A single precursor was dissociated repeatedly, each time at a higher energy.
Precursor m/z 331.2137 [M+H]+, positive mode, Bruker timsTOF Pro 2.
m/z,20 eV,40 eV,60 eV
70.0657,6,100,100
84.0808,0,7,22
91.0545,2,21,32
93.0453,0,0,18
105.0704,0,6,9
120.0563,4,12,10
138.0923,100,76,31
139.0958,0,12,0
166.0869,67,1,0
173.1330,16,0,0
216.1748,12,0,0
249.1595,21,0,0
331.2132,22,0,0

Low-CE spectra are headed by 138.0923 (C8H12NO+); high-CE spectra are headed by 70.0657 (C4H8N+).
{"fragments": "249.1595 C14H21N2O2+; 166.0869 C9H12NO2+; 138.0923 C8H12NO+; 120.0563 C6H6N3+; 93.0453 C5H5N2+; 91.0545 C7H7+; 84.0808 C5H10N+; 70.0657 C4H8N+", "formula": "C18H26N4O2", "smiles": "Cc1cnn(CC2CCCN2C(=O)C2CC(=O)N(CC3CC3)C2)c1"}
